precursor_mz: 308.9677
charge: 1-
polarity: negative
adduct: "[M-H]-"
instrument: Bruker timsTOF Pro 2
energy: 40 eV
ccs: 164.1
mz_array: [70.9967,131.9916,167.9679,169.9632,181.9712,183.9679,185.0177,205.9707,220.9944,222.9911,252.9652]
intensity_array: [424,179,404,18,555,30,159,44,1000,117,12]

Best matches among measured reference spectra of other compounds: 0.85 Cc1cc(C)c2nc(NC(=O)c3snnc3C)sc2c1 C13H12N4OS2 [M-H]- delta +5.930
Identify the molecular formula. C11H7ClN4OS2
Proposed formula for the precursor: C11H6ClN4OS2-
Report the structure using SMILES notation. Cc1nnsc1C(=O)Nc1nc2ccc(Cl)cc2s1
Which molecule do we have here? N-(6-chloro-1,3-benzothiazol-2-yl)-4-methyl-1,2,3-thiadiazole-5-carboxamide
